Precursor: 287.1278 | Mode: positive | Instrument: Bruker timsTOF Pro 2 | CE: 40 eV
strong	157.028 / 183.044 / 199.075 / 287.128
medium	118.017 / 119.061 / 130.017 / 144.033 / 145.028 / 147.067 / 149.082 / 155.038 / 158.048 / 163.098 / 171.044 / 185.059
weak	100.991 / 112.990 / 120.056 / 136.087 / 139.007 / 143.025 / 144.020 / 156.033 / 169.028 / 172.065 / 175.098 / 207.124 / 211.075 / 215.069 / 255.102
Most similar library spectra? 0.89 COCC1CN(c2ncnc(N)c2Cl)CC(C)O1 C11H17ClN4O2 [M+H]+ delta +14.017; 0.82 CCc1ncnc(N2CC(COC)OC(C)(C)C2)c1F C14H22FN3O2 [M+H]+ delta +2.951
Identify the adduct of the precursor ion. [M+H]+
Elemental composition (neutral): C12H19ClN4O2
Assign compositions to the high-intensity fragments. 199.075 C8H12ClN4+, 163.098 C8H11N4+, 157.028 C5H6ClN4+, 156.033 C6H7ClN3+, 149.082 C7H9N4+, 147.067 C7H7N4+, 145.028 C4H6ClN4+, 130.017 C4H5ClN3+
2D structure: COCC1CN(c2ncnc(N)c2Cl)CC(C)(C)O1
